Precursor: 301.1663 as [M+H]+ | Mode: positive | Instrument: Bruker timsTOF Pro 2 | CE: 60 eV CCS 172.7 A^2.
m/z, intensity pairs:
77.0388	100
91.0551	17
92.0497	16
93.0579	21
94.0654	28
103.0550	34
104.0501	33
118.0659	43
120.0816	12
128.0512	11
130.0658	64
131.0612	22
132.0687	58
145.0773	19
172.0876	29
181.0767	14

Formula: C16H20N4O2
Smiles: Cc1c(C2CC2)nn(-c2ccccc2)c1NC(=O)NCCO
